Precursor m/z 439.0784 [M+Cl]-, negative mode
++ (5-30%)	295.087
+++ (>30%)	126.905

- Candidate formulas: C21H21FO5S (-0.9 ppm), C15H29ClO6S2 (-1.0 ppm), C10H21ClF4N4O6 (+1.0 ppm), C9H21F4N4O7P (+1.5 ppm); 101 CHNOPSFCl formulas within 5 ppm
- Which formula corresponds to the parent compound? C21H21FO5S
- Instrument: Orbitrap ID-X
- Energy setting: NCE 60
